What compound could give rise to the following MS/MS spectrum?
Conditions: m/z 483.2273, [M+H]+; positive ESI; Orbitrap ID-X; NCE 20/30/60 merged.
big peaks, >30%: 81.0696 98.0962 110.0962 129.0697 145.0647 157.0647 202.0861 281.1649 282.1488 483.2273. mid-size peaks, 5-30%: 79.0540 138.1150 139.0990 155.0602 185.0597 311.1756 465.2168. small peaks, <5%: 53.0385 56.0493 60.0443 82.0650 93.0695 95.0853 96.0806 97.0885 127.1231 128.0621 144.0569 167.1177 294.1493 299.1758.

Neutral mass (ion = [M+H]+): 483.2273 - 1.0073 = 482.2200 Da.
Mass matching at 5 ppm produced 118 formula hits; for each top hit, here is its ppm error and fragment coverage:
C22H34N4O6S +0.2 ppm, 100%
C20H28F2N8O4 -0.3 ppm, 100%
C25H31ClN6O2 +0.7 ppm, 100%
C24H31N6O3P +1.0 ppm, 100%
C30H30N2O4 -1.1 ppm, 100%
Tied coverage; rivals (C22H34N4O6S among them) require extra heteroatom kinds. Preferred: C30H30N2O4, -1.1 ppm, RDBE 17.
Top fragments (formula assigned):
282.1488 C18H20NO2+, loss of C12H11NO2
281.1649 C18H21N2O+, loss of C12H10O3
157.0647 C11H9O+, loss of C19H22N2O3
110.0962 C7H12N+, loss of C23H19NO4
81.0696 C6H9+, loss of C24H22N2O4
Rough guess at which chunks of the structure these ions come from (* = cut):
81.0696 *C1CCCCC1*
Our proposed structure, O=C(COc1ccc2ccccc2c1)NC1CCCCC1NC(=O)COc1ccc2ccccc2c1, matches the formula C30H30N2O4.
